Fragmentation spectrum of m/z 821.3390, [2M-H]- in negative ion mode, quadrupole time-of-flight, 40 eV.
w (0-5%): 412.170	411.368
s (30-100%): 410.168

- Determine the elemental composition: C21H25N5O2S
